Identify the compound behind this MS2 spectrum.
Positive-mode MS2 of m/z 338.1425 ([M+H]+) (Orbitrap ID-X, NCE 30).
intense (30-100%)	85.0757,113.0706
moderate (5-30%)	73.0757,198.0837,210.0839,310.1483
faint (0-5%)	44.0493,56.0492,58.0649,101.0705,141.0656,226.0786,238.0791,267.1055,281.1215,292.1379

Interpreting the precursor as [M+H]+ gives M = 338.1425 - 1.0073, i.e. 337.1352 Da.
Accurate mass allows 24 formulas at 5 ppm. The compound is C15H17F2N5O2 (+0.6 ppm, 9 rings plus double bonds).
Given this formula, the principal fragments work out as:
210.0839 C10H10F2N3+, loss of C5H8N2O2
198.0837 C9H10F2N3+, loss of C6H8N2O2
113.0706 C5H9N2O+, loss of C10H9F2N3O
85.0757 C4H9N2+, loss of C11H9F2N3O2
73.0757 C3H9N2+, loss of C12H9F2N3O2
Annotated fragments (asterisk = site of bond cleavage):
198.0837 *Nc1nn(CC(F)F)c2ccccc12
113.0706 *CN1CCNC(=O)C1
The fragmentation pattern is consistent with O=C1CN(CC(=O)Nc2nn(CC(F)F)c3ccccc23)CCN1, formula C15H17F2N5O2.
